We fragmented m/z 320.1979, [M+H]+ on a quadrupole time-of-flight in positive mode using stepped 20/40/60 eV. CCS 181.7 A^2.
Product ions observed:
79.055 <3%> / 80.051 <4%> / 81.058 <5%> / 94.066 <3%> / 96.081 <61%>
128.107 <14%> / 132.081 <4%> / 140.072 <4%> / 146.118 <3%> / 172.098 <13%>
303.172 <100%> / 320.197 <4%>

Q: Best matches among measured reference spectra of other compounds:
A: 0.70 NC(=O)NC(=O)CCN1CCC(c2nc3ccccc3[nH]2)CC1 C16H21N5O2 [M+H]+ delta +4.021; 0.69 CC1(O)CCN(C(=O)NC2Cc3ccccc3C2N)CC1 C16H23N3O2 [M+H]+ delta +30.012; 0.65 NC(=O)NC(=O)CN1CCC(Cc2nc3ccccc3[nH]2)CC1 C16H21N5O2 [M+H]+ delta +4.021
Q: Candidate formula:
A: C17H25N3O3
Q: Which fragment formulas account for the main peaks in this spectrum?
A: 303.172 C17H23N2O3+, 172.098 C8H14NO3+, 140.072 C7H10NO2+, 132.081 C9H10N+, 128.107 C7H14NO+, 96.081 C6H10N+, 81.058 C5H7N+, 80.051 C5H6N+
Q: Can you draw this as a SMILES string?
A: COCC1(O)CCN(C(=O)NC2Cc3ccccc3C2N)CC1
